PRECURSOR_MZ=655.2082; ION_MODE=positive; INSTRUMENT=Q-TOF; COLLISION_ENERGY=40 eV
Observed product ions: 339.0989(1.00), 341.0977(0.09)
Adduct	[2M+Na]+
Neutral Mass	316.1093
Formula	C13H20N2O5S
